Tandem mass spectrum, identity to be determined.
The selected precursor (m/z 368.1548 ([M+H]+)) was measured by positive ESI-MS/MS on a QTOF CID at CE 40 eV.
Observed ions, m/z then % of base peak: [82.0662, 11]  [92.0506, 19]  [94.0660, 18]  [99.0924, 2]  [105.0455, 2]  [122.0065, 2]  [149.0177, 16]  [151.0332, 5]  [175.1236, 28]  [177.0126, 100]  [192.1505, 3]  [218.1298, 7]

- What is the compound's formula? C19H21N5OS
- In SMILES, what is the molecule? Nc1c(C(=O)NC2CCN(Cc3cccnc3)CC2)sc2ncccc12
